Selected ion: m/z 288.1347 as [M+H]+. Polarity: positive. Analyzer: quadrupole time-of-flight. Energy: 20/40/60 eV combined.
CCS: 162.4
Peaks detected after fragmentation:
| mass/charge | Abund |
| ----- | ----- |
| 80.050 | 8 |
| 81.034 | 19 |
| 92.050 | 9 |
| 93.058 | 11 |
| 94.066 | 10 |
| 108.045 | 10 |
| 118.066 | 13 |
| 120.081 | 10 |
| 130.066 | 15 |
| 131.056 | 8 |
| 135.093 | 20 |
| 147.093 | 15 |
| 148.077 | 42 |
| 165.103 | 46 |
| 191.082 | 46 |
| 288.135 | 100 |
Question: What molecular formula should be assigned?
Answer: C15H17N3O3
Question: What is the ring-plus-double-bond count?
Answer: 9
Question: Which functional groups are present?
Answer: urea; pyridine; furan
Question: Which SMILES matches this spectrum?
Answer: O=C(NCc1ccoc1)NC1CCOC1c1cccnc1
